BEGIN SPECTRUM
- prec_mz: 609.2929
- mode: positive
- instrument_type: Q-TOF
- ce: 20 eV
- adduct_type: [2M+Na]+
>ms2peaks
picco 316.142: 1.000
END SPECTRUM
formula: C18H19N3O
